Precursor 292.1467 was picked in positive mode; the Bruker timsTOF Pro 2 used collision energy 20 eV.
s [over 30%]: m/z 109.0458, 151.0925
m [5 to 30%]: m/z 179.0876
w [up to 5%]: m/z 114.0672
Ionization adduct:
[M+H]+
Molecule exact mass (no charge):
291.1383
Elemental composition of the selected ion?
C15H19FN3O2+
Top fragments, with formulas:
179.0876 C11H12FO+; 151.0925 C10H12F+; 109.0458 C7H6F+
State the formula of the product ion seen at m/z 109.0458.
C7H6F+
What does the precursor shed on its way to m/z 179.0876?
C4H7N3O
Structurally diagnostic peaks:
109.0458 = fluorobenzyl
Suggest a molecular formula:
C15H18FN3O2
Index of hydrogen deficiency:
8
Which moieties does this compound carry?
amide; benzene ring; aryl fluoride
Report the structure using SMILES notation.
Cc1noc(CNC(=O)C(C)CCc2ccccc2F)n1
